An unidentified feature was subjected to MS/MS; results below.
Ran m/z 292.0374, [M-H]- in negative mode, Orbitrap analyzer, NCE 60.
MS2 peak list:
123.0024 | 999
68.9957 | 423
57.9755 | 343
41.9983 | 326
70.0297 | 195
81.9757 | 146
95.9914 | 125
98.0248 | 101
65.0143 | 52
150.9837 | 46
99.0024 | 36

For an [M-H]- ion, the uncharged species has mass 292.0374 + 1.0073 = 293.0447 Da.
We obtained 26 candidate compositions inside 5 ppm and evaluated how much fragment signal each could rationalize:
C10H10F3N3O2S +0.3 ppm, 100%
C9H12ClF4NO3 +1.7 ppm, 76%
C12H14ClF2NOS -2.0 ppm, 79%
C7H11F4N3O3S -3.6 ppm, 64%
C13H9F2N3OS +4.2 ppm, 80%
Note: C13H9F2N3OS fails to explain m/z 68.9957, but C10H10F3N3O2S accounts for it as CF3-.
Assigned: C10H10F3N3O2S; ppm error +0.3; rings + double bonds 6.
Which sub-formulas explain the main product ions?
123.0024 C5H3N2S-, loss of C5H6F3NO2
98.0248 C4H4NO2-, loss of C6H5F3N2S
70.0297 C3H4NO-, loss of C7H5F3N2OS
68.9957 CF3-, loss of C9H9N3O2S
41.9983 CNO-, loss of C9H9F3N2OS; cyanate
Bond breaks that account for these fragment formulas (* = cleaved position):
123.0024 *c1csc2cncn12
98.0248 *C(=O)NCC(*)(C)O
70.0297 *NCC(*)(C)O
68.9957 *C(F)(F)F
In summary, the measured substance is n1cc2scc(C(=O)NCC(C)(O)C(F)(F)F)n2c1, of composition C10H10F3N3O2S.
